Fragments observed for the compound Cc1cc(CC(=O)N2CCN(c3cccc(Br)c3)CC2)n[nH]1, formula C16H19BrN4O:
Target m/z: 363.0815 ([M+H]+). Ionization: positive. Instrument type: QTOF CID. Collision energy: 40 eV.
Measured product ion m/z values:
m/z 95.0608 (1.000)  m/z 118.0657 (0.042)  m/z 119.0733 (0.106)  m/z 120.0811 (0.102)  m/z 123.0556 (0.158)  m/z 162.1158 (0.045)  m/z 166.0979 (0.022)  m/z 192.1131 (0.026)  m/z 197.9912 (0.376)  m/z 239.0177 (0.047)  m/z 241.0335 (0.769)
